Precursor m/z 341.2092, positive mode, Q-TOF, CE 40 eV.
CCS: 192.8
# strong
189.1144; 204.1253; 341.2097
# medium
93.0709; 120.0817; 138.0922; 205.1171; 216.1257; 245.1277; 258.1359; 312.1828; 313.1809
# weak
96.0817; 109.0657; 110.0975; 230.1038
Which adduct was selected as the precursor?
[M+H]+
Determine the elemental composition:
C18H24N6O
Putative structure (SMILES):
Nc1nc(C2CCCC2)ncc1-c1noc(C2CC23CCNCC3)n1
